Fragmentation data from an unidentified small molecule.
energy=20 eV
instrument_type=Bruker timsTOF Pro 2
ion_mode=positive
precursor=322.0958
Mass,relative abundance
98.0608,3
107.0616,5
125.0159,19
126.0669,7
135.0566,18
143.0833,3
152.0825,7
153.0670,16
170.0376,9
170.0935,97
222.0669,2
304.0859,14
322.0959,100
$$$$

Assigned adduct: [M+H]+. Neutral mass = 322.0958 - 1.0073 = 321.0885 Da.
Accurate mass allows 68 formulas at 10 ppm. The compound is C15H16ClN3O3 (+1.6 ppm, 9 rings plus double bonds).
So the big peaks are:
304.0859 C15H15ClN3O2+, loss of water (H2O)
170.0935 C7H12N3O2+, loss of C8H5ClO
170.0376 C8H9ClNO+, loss of C7H8N2O2
152.0825 C7H10N3O+, loss of C8H7ClO2
126.0669 C5H8N3O+, loss of C10H9ClO2
125.0159 C7H6Cl+, loss of C8H11N3O3; chlorobenzyl
The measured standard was 2-(3-chlorophenyl)-N-[(3S,4S)-4-(1H-pyrazol-4-yloxy)oxolan-3-yl]acetamide (C15H16ClN3O3), SMILES O=C(Cc1cccc(Cl)c1)NC1COCC1Oc1cn[nH]c1.
